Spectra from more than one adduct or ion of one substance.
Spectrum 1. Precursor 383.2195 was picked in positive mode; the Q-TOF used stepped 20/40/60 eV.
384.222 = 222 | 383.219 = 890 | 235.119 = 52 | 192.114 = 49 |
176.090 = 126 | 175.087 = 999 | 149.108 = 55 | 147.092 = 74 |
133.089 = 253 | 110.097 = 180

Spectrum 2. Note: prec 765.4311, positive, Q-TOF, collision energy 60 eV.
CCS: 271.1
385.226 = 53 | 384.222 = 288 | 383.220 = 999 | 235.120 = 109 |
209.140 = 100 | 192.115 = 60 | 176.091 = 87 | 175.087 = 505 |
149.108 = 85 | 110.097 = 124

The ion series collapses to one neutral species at 382.2122 from 383.2195 as [M+H]+; 382.2119 from 765.4311 as [2M+H]+.
Q: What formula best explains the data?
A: C20H26N6O2
Q: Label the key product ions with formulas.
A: from the [M+H]+ precursor, 175.087 C10H11N2O+; 149.108 C9H13N2+; 147.092 C9H11N2+; 133.089 C9H11N+; 110.097 C7H12N+
Q: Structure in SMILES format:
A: C1CC1C1CCN(C(=O)NCc2ccnc(C3CC3)c2)C1c1n[nH]c(=O)n1C
